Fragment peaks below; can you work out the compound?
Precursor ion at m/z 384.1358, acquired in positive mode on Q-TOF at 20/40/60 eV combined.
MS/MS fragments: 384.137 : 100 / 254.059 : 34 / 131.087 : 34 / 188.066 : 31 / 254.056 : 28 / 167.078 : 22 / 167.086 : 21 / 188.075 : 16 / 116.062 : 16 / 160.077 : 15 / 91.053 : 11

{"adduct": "[M+Na]+", "formula": "C18H23N3O3S", "smiles": "Cc1ccc2c(c1)CCC2NS(=O)(=O)c1cnn(C2CCOCC2)c1"}
